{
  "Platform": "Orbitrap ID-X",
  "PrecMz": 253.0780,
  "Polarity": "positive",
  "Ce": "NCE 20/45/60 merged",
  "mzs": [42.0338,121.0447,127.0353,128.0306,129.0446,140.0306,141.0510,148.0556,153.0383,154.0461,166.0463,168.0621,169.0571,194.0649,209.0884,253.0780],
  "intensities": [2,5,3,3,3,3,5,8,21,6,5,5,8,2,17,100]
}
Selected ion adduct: [M+H]+
What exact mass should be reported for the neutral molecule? 252.0710
Identify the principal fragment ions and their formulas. 209.0884 C11H11F2N2+
m/z 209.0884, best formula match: C11H11F2N2+
Identify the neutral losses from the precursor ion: CO2 (carbon dioxide) to 209.0884
Molecular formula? C12H10F2N2O2
What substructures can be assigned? carboxylic acid; benzene ring; pyrazole; aryl fluoride
Structure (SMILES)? Fc1cc(F)ccc1-n1nc(C)c(C(=O)O)c1C
